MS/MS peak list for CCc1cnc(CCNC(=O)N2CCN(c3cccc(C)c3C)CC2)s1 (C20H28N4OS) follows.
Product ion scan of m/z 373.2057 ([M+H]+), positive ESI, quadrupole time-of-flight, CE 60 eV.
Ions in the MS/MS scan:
(85.012, 43)
(87.027, 147)
(105.070, 20) C8H9+
(112.022, 93) C5H6NS+
(125.031, 231) C6H7NS+
(127.046, 173) C6H9NS+
(131.076, 48)
(132.082, 76) C9H10N+
(133.090, 145) C9H11N+
(140.054, 1000) C7H10NS+
(146.097, 35) C10H12N+
(148.113, 204) C10H14N+
(183.060, 259) C8H11N2OS+
(191.156, 41) C12H19N2+
